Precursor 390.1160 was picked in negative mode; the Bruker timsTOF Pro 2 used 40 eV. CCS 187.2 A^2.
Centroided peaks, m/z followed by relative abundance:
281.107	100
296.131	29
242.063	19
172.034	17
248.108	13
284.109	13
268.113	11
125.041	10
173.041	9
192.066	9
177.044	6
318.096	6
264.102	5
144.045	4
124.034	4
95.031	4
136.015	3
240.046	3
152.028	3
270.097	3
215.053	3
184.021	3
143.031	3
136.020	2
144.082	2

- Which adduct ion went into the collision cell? [M-H]-
- Assigned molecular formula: C20H19F2NO5
- Connectivity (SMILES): O(C)c1ccc(C(=O)N2C(C(=O)O)CCC2c2ccccc2)cc1OC(F)F
